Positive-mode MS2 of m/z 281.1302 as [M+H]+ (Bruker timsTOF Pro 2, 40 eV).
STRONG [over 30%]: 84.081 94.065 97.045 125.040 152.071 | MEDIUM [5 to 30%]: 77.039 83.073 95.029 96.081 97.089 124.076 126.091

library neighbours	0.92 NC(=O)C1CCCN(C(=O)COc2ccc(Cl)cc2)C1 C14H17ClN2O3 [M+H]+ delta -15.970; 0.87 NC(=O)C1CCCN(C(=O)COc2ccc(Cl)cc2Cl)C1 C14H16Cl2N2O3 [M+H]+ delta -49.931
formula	C14H17FN2O3
precursor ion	C14H18FN2O3+
fragments	152.071 C8H10NO2+; 125.040 C7H6FO+; 97.045 C6H6F+; 94.065 C6H8N+; 84.081 C5H10N+
groups	amide, benzene ring, piperidine, aryl fluoride
smiles	NC(=O)C1CCCN(C(=O)COc2ccccc2F)C1
name	1-[2-(2-fluorophenoxy)acetyl]piperidine-3-carboxamide
